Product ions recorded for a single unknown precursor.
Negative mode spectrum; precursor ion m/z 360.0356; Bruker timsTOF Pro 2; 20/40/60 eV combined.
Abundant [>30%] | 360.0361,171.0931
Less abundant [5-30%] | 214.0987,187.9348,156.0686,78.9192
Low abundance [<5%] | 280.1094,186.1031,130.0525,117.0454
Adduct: [M-H]-
Neutral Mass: 361.0426
Fragments: 214.0987 C12H12N3O-; 187.9348 C5H3BrNO2-; 171.0931 C11H11N2-; 156.0686 C10H8N2-; 78.9192 Br-
Diagnostic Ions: 78.9192 = bromide
Formula: C16H16BrN3O2
Smiles: CCCC(NC(=O)c1ccc(Br)o1)c1nc2ccccc2[nH]1
